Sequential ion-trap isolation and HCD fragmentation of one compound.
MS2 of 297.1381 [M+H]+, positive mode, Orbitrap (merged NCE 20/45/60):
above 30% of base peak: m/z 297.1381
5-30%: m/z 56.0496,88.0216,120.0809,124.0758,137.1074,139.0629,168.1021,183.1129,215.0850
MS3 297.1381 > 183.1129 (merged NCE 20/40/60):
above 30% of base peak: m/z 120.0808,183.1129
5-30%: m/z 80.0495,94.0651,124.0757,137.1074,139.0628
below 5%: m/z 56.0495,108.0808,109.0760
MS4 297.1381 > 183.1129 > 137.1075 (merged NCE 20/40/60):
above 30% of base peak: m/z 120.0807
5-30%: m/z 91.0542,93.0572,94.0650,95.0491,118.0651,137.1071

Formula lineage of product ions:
C13H21N4O2S+ -(C4H6N2S)-> C9H15N2O2+ -(CH2O2)-> C8H13N2+
1. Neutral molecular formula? C13H20N4O2S
2. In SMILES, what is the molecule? CCc1nsc(N2CCC3(CC2)CC(O)CNC3=O)n1
